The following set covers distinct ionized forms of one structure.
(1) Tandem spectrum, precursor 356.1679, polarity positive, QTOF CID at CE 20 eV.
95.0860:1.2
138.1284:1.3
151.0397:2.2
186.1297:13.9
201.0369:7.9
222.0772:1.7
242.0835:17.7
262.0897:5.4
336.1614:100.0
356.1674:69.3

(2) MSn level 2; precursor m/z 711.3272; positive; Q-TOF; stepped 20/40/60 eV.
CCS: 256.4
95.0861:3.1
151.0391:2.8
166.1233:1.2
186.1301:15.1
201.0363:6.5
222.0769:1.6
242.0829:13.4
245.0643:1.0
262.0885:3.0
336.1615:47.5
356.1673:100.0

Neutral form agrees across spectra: 355.1606 from 356.1679 as [M+H]+; 355.1600 from 711.3272 as [2M+H]+.
FORMULA	C18H23F2NO4
FRAGMENTS	from the [2M+H]+ precursor, 356.1673 C18H24F2NO4+, 262.0885 C11H14F2NO4+, 242.0829 C11H13FNO4+, 201.0363 C9H7F2O3+, 95.0861 C7H11+
SMILES	c1(OC)cccc(C(=O)N2CCOC3(CCCCC3)C2)c1OC(F)F
